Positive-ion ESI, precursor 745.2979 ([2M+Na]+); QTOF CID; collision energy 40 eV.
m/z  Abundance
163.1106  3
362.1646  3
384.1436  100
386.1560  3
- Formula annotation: C20H19N5O2
- Assign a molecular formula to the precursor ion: C40H38N10NaO4+
- In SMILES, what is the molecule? CCc1nc2cc(NC(=O)c3cnn(-c4ccccn4)c3CC)ccc2o1
- What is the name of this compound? 5-ethyl-N-(2-ethyl-1,3-benzoxazol-5-yl)-1-(pyridin-2-yl)-1H-pyrazole-4-carboxamide
